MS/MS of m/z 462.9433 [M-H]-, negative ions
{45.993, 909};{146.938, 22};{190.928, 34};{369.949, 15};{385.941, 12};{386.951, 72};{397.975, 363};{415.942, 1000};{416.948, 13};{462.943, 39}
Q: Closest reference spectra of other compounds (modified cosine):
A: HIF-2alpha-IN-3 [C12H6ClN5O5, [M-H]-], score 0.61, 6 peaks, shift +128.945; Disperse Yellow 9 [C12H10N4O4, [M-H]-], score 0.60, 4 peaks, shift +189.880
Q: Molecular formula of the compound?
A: C13H4Cl2F6N4O4
Q: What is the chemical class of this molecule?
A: Benzene and substituted derivatives / Trifluoromethylbenzenes
Q: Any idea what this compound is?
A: Fluazinam
Q: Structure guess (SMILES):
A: O=[N+]([O-])c1cc(C(F)(F)F)c(Cl)c([N+](=O)[O-])c1Nc1ncc(C(F)(F)F)cc1Cl
Q: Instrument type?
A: Orbitrap ID-X
Q: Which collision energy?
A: NCE 30%
